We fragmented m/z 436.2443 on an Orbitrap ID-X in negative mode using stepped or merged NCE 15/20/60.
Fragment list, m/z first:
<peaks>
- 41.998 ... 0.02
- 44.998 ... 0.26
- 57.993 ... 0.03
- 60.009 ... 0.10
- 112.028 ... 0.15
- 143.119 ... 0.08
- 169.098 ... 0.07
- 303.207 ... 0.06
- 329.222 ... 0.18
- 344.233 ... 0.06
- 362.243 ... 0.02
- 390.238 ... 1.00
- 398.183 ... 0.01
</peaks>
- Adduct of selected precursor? [M+HCOO]-
- How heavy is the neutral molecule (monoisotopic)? 391.2471
- Formulas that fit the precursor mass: C16H34ClN7O2 (-0.4 ppm), C14H30FN9O3 (+1.4 ppm), C19H35F2N3OS (-2.0 ppm), C21H33N3O4 (-2.6 ppm), C17H29N9O2 (+4.3 ppm); 16 CHNOPSFCl formulas within 5 ppm
- So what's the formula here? C21H33N3O4
- Which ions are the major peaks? 390.238 C21H32N3O4-, 344.233 C20H30N3O2-, 329.222 C20H29N2O2-, 169.098 C8H13N2O2-, 143.119 C7H15N2O-, 112.028 C4H4N2O2-, 60.009 CH2NO2-, 44.998 CHO2-
- Anything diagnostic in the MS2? 41.998 = cyanate
- Molecular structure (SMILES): CNC(=O)C(NC(=O)C(CCCc1ccccc1)C(C)N(O)C=O)C(C)(C)C
